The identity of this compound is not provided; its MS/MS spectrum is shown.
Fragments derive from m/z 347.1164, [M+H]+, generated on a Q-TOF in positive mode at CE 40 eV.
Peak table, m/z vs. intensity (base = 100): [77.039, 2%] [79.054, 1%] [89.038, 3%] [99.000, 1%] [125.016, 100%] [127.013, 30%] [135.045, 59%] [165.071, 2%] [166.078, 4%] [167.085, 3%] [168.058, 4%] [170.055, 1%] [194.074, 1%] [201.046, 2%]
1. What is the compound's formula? C18H19ClN2O3
2. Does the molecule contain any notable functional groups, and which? amide; tertiary amine; benzene ring; aryl chloride
3. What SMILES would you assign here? CN(CC(=O)NCc1ccc2c(c1)OCO2)Cc1ccc(Cl)cc1
